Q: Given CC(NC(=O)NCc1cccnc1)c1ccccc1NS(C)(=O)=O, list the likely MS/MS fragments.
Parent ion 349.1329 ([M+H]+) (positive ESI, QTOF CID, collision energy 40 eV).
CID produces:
92.0493	6
93.0570	5
118.0654	16
119.0733	100
135.0558	39
135.0923	7
152.0826	26
